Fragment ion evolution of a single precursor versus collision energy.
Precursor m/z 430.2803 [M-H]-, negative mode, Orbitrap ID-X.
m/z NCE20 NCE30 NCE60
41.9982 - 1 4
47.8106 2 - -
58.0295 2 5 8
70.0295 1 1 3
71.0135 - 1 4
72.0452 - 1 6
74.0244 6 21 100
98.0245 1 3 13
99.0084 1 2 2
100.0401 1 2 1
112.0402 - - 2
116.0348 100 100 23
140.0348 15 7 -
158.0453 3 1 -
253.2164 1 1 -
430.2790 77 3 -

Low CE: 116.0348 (C4H6NO3-) most intense. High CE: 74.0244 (C2H4NO2-) most intense.
{"formula": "C22H41NO7", "smiles": "CCCCCCC(O)CCCCCCC=CC(O)C(OC(C)=O)C(O)C(N)C(=O)O", "name": "Fumifungin", "reported_from": "Aspergillus fumigatus"}
